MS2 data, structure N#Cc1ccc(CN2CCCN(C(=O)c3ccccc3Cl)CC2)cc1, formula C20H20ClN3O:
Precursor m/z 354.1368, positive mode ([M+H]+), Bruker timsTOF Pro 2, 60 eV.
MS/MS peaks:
strong (>30%): 138.9959 [C7H4ClO+] 111.0000 [C6H4Cl+]
medium (5-30%): 116.0502 [C8H6N+] 75.0233 [C6H3+]
weak (<5%): 89.0394 [C7H5+] 74.0156 [C6H2+] 93.0348 [C6H5O+]
Ion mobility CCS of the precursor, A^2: 183.0
